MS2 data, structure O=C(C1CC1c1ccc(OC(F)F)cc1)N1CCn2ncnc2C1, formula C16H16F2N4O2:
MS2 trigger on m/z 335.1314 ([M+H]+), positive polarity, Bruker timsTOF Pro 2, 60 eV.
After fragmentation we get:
115.0546 (100, C9H7+), 143.0499 (38), 133.0653 (37, C9H9O+), 107.0495 (16, C7H7O+), 105.0703 (15, C8H9+), 161.0604 (13, C10H9O2+), 123.0667 (10, C5H7N4+), 184.0876 (9), 128.0621 (8), 127.0543 (7, C10H7+), 103.0548 (5), 157.0742 (5), 96.0560 (5, C4H6N3+), 131.0500 (4), 145.0447 (4, C10H6F+), 91.0547 (4, C7H7+), 140.0502 (4), 169.0741 (4), 117.0699 (4, C9H9+), 70.0402 (4, C2H4N3+)
